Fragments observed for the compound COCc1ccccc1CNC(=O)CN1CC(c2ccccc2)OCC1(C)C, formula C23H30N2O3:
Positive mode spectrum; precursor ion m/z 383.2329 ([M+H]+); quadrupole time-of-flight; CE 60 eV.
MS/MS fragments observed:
77.039/0.14 C6H5+; 91.055/0.30 C7H7+; 93.070/0.14 C7H9+; 103.055/0.17 C8H7+; 104.062/0.11 C8H8+; 105.070/1.00 C8H9+; 115.055/0.25 C9H7+; 117.058/0.51 C8H7N+; 118.065/0.31 C8H8N+; 120.081/0.20 C8H10N+; 130.066/0.55 C9H8N+; 132.081/0.69 C9H10N+
CCS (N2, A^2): 198.3
